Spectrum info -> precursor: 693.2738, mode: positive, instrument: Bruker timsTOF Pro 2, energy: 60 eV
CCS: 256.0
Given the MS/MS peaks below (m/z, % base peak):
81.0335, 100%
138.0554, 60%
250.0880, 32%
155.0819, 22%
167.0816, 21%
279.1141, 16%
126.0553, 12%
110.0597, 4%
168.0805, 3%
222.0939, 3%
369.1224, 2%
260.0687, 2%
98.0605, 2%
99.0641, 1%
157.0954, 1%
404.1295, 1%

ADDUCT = [2M+H]+
NEUTRAL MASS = 346.1329
PRECURSOR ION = C36H39F2N4O8+
FRAGMENTS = 155.0819 C7H11N2O2+; 138.0554 C7H8NO2+; 81.0335 C5H5O+
FORMULA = C18H19FN2O4
RDBE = 10
GROUPS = amide, lactam, benzene ring, furan, aryl fluoride
SMILES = O=C(NCCOc1ccc(F)cc1)C1CC(=O)N(Cc2ccco2)C1
